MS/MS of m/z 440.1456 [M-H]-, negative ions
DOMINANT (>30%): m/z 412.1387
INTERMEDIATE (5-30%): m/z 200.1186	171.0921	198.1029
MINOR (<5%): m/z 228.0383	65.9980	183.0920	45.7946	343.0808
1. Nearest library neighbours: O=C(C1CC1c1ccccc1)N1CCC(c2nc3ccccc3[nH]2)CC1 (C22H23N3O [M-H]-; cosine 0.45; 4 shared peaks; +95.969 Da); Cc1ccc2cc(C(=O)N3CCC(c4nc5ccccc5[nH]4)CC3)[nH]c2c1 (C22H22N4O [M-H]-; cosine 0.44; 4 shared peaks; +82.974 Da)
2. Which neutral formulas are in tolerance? C21H18F3N7O (+0.9 ppm), C12H24ClF4N7O4 (+3.2 ppm), C18H30F2NO5PS (-4.9 ppm); 107 CHNOPSFCl formulas within 5 ppm
3. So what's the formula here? C21H18F3N7O
4. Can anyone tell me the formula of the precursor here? C21H17F3N7O-
5. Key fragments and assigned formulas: 200.1186 C12H14N3-, 198.1029 C12H12N3-, 171.0921 C11H11N2-
6. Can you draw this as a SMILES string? Cc1ccc2nc(C3CCCN3C(=O)c3cn(-c4ccc(C(F)(F)F)cn4)nn3)[nH]c2c1
7. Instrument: Orbitrap ID-X
8. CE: NCE 20
